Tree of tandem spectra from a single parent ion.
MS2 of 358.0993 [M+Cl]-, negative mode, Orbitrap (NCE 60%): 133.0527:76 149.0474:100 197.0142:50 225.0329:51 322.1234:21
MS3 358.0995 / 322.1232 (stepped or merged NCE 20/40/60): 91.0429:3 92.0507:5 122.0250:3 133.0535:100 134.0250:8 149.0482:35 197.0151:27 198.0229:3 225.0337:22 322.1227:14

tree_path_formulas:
C15H21ClN3O3S-, minus ClH gives C15H20N3O3S-
formula	C15H21N3O3S
smiles	CC(=O)Nc1ccc(S(=O)(=O)N2CC(N3CCCC3)C2)cc1
